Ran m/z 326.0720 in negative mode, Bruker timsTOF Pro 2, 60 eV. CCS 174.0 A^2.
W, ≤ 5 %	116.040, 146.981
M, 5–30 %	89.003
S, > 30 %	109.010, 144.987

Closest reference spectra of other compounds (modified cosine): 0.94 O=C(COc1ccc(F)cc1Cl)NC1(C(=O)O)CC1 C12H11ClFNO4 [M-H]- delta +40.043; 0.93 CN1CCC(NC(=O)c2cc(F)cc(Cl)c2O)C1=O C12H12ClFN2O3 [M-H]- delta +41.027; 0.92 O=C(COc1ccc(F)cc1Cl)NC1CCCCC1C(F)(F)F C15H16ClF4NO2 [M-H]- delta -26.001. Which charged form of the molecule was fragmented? [M-H]-. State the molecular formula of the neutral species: C14H15ClFN3O3. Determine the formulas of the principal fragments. 144.987 C6H3ClFO-, 109.010 C6H2FO-, 89.003 C6HO-. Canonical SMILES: Cc1noc(C(C)NC(=O)C(C)Oc2ccc(F)cc2Cl)n1.
